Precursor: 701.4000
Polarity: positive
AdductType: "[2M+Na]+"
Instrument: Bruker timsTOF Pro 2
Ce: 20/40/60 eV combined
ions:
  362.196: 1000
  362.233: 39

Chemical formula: C19H25N5O. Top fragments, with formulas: 362.196 C19H25N5NaO+. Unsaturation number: 10.
